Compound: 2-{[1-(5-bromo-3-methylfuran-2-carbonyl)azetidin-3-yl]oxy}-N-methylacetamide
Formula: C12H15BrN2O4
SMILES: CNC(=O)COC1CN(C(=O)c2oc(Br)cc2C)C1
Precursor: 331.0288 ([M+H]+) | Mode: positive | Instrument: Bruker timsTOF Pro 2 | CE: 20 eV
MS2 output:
mz,intensity
331.0293,100
259.9922,7
241.9817,18
215.9661,8
186.9394,85
171.0770,81
146.0817,8
128.0708,23
72.0448,10
CCS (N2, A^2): 163.6
